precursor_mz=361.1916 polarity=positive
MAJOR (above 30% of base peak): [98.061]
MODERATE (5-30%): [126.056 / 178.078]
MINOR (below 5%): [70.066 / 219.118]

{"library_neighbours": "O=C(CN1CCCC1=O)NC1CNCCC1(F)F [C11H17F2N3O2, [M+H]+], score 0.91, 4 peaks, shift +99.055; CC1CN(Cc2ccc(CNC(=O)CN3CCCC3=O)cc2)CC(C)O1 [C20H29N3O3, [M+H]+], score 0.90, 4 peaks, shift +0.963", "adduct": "[M+H]+", "formula": "C23H24N2O2", "fragments": "178.078 C14H10+; 126.056 C6H8NO2+; 98.061 C5H8NO+", "diagnostic_ions": "70.066 = pyrrolinium (proline/pyrrolidine immonium)", "smiles": "O=C(CN1CCCC1=O)NCC1CC2c3ccccc3C1c1ccccc12", "instrument": "Bruker timsTOF Pro 2", "collision_energy": "40 eV", "ccs": "187.7"}
